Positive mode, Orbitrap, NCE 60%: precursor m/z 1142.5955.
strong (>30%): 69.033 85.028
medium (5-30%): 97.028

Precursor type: [M+NH4]+
Identify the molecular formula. C53H88O25
Give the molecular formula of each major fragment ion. 97.028 C5H5O2+; 85.028 C4H5O2+; 69.033 C4H5O+
Q: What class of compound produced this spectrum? Steroidal glycosides
Structure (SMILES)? COC1CC(OC2CCC3(C)C(=CCC4C3CCC3(C)C(C(C)O)CCC43O)C2)OC(C)C1OC1OC(C)C(OC2OC(COC3OC(COC4OC(CO)C(O)C(O)C4O)C(O)C(O)C3O)C(O)C(O)C2O)C(OC)C1O
